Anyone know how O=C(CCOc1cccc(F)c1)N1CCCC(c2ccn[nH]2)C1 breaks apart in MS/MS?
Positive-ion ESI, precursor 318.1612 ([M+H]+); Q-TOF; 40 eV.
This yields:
# Large, over 30%
152.1187
# Medium, 5 to 30%
81.0454, 83.0609, 123.0923, 125.0402, 133.0765, 135.0922, 150.1030, 161.0718, 178.0983, 188.1187, 206.1296
# Small, up to 5%
70.0661, 95.0297, 97.0454, 164.1186
